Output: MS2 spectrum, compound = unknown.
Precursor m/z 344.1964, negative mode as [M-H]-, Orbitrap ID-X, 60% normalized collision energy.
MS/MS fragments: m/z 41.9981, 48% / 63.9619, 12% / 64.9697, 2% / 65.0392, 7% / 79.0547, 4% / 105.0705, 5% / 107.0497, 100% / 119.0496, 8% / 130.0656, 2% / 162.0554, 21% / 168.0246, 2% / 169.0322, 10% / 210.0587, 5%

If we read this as [M-H]-, the neutral should be 344.1964 + 1.0073 = 345.2037 Da.
5 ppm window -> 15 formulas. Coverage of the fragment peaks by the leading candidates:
C12H24FN9O2 -0.1 ppm, 86%
C13H28N7O2P -1.5 ppm, 86%
C19H27N3O3 -4.5 ppm, 86%
Result: C19H27N3O3 (-4.5 ppm, RDBE 8). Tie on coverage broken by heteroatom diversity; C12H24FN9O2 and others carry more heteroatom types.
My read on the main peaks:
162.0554 C9H8NO2-, loss of C10H18N2O
119.0496 C8H7O-, loss of C11H19N3O2
107.0497 C7H7O-, loss of C12H19N3O2
105.0705 C8H9-, loss of C11H17N3O3
79.0547 C6H7-, loss of C13H19N3O3
65.0392 C5H5-, loss of C14H21N3O3
41.9981 CNO-, loss of C18H26N2O2; cyanate
Portions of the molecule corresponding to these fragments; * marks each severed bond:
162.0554 *C(=O)NCCc1cccc(O)c1
119.0496 *CCc1cccc(O)c1
107.0497 *Cc1cccc(O)c1
105.0705 *CCc1cccc(*)c1
Candidate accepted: O=C(NCCc1cccc(O)c1)N1CCC(C(=O)N2CCCC2)CC1, C19H27N3O3.
